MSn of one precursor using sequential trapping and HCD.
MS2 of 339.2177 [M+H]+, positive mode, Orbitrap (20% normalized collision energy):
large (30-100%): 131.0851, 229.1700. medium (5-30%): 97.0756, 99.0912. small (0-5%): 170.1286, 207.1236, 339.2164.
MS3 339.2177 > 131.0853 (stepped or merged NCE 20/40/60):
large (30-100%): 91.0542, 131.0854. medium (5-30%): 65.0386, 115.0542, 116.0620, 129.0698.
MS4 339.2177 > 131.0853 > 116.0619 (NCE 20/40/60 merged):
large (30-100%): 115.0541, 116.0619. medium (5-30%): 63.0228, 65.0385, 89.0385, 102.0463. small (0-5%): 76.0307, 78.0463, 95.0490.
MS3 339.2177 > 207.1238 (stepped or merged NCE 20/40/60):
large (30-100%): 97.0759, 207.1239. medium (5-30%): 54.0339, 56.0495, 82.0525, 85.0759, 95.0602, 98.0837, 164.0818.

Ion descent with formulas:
C20H27N4O+ -(C10H16N4O)-> C10H11+ -(CH3)-> C9H8+
C20H27N4O+ -(C10H12)-> C10H15N4O+
Determine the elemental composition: C20H26N4O
Proposed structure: C1CN(C)C(c2nc(C3CC3)no2)CN1CC(C)=Cc1ccccc1
